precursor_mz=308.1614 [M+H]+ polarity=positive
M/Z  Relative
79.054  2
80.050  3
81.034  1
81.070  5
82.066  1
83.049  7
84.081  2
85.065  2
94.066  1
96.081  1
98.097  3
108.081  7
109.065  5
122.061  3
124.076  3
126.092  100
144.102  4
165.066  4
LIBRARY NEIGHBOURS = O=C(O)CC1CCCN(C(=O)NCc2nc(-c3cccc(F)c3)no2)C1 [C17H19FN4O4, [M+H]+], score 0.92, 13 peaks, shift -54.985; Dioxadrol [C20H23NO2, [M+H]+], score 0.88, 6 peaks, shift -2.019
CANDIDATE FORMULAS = C18H20F3N (-2.2 ppm), C15H21N3O4 (+3.0 ppm), C9H22N7O3P (+6.3 ppm); 22 CHNOPSFCl formulas within 10 ppm
FORMULA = C15H21N3O4
FRAGMENTS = 126.092 C7H12NO+; 108.081 C7H10N+; 83.049 C5H7O+
DIAGNOSTIC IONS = 84.081 = tetrahydropyridinium (piperidine type)
NAME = 2-(1-{[(3-cyclopropyl-1,2-oxazol-5-yl)methyl]carbamoyl}piperidin-3-yl)acetic acid
SMILES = O=C(O)CC1CCCN(C(=O)NCc2cc(C3CC3)no2)C1
INSTRUMENT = Bruker timsTOF Pro 2
COLLISION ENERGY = 40 eV
CCS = 171.2
